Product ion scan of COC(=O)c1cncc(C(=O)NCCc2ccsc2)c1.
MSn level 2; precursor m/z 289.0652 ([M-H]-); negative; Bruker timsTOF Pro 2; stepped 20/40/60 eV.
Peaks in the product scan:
HIGH: [136.041 [C7H6NO2-],289.066 [C14H13N2O3S-],121.017 [C6H3NO2-],77.028 [C5H3N-]]
MID: [152.018 [C7H6NOS-]]
LOW: [122.025 [C6H4NO2-]]
Ion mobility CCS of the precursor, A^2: 172.3
